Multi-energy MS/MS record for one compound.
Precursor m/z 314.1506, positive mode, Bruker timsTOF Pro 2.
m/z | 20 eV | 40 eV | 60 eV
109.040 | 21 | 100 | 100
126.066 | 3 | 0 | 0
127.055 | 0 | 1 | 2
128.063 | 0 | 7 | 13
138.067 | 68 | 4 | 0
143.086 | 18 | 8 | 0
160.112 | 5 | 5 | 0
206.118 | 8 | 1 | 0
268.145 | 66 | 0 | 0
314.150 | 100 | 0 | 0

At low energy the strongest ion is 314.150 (C17H20N3O3+), but at high energy 109.040 (C5H5N2O+) outgrows it.
Anyone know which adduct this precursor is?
[M+H]+
What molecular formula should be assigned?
C17H19N3O3
In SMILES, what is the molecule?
Cc1cc(C(=O)N2CCC(C(=O)O)(c3ccccc3)CC2)n[nH]1
